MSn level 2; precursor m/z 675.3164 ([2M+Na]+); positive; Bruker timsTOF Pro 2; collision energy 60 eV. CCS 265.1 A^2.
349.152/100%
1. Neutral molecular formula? C19H22N2O3
2. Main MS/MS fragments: 349.152 C19H22N2NaO3+
3. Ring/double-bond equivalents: 10
